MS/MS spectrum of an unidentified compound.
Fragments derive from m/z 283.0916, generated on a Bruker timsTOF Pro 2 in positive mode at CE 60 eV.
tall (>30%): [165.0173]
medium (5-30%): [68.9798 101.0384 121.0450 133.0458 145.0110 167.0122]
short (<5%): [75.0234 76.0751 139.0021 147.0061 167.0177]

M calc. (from [M+H]+): 283.0916 - 1.0073 = 282.0843 Da
Candidates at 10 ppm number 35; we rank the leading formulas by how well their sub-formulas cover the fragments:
C13H15FN2O2S +1.8 ppm, 97%
C15H13F3O2 -8.7 ppm, 92%
C13H18N2OS2 -6.1 ppm, 86%
In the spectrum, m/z 76.0751 is attributed to C3H10NO+ from C13H15FN2O2S, which C15H13F3O2 cannot reproduce.
The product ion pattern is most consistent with C13H15FN2O2S (mass error +1.8 ppm, RDBE 7).
The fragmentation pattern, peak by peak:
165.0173 C9H6FS+, loss of C4H10N2O2
145.0110 C9H5S+, loss of C4H11FN2O2
Here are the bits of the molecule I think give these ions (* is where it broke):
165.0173 *Cc1cc2cc(F)ccc2s1
145.0110 *Cc1cc2cc(*)ccc2s1
Our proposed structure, CC(O)CNC(=O)NCc1cc2cc(F)ccc2s1, matches the formula C13H15FN2O2S.
